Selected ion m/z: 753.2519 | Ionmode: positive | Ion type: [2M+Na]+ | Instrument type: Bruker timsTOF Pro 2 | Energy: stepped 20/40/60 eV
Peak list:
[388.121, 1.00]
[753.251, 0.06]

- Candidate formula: C19H19N5OS
- Which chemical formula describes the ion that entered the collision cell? C38H38N10NaO2S2+
